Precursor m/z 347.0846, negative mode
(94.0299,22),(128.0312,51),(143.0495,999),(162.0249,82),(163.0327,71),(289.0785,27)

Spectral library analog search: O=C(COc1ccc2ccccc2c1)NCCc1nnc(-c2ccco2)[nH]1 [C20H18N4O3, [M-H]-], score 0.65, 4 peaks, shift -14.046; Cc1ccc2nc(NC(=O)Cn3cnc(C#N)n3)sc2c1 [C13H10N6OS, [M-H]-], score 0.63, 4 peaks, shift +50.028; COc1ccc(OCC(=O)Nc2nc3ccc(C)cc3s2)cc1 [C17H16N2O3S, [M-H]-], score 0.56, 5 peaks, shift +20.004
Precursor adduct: [M-H]-
Formula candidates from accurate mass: C19H18ClFO3 (-2.8 ppm), C13H26Cl2O4S (-2.9 ppm), C20H16N2O2S (-3.9 ppm), C13H21F4O2PS (-5.0 ppm); 59 CHNOPSFCl formulas within 5 ppm
Formula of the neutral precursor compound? C20H16N2O2S
What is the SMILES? c1ccc2ccccc2c1OCC(=O)Nc1nc2ccc(C)cc2s1
Instrument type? Orbitrap ID-X
Which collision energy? 60% (normalized)
